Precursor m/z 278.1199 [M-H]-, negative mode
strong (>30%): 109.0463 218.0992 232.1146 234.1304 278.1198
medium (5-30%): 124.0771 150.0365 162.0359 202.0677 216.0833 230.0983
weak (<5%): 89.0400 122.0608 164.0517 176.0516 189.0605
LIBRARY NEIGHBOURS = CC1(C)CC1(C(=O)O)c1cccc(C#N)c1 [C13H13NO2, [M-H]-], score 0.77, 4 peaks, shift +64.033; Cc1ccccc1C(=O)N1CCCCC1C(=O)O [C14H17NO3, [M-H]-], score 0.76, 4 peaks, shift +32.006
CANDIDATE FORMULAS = C15H18FNO3 (+0.4 ppm), C10H18F5NO2 (+5.0 ppm), C11H14FN7O (+10.0 ppm); 18 CHNOPSFCl formulas within 10 ppm
FORMULA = C15H18FNO3
NEUTRAL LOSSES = CO2 (carbon dioxide) to 234.1304; CH2O2 (formic acid (or H2O + CO)) to 232.1146
SMILES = Cc1cc(F)ccc1C(=O)N1CCCC(C)C1C(=O)O
INSTRUMENT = Bruker timsTOF Pro 2
COLLISION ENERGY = stepped 20/40/60 eV
CCS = 163.6
